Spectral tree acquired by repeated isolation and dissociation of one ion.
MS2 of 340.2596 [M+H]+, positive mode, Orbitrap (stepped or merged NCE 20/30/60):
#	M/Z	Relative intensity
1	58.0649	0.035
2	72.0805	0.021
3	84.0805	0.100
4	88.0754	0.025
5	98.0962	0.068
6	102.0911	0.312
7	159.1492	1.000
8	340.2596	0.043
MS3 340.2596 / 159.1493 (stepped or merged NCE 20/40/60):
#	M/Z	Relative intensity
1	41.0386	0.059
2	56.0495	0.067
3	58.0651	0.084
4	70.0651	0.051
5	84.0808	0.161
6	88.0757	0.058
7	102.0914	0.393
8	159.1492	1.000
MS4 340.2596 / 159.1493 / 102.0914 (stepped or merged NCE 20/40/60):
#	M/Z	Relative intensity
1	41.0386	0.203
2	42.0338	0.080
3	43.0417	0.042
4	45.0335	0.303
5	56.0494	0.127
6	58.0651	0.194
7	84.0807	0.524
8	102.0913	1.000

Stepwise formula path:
C18H34N3O3+, minus C10H15NO2 gives C8H19N2O+, minus C3H7N gives C5H12NO+
1. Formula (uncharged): C18H33N3O3
2. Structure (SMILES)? CC1CN(C(=O)NCC2CCOC3(CCC3)C2)CC(C)N1CCO
